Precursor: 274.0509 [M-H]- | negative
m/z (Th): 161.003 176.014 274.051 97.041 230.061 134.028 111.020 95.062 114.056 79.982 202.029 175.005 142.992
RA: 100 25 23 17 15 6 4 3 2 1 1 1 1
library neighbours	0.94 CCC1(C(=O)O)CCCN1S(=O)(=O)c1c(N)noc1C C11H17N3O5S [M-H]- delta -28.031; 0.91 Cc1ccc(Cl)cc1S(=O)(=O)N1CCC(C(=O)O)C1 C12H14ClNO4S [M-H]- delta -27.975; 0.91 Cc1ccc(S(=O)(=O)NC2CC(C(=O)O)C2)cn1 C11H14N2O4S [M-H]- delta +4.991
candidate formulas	C9H13N3O5S (+2.1 ppm), C7H10FN7O2S (-6.9 ppm), C7H16ClFN3O3P (-7.3 ppm), C8H14N5O2PS (-8.7 ppm); 43 CHNOPSFCl formulas within 10 ppm
formula	C9H13N3O5S
fragments	176.014 C4H6N3O3S-; 161.003 C4H5N2O3S-; 97.041 C4H5N2O-
name	(1r,3r)-3-(3-amino-5-methyl-1,2-oxazole-4-sulfonamido)cyclobutane-1-carboxylic acid
smiles	Cc1onc(N)c1S(=O)(=O)NC1CC(C(=O)O)C1
instrument	Bruker timsTOF Pro 2
collision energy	20 eV
ccs	156.7
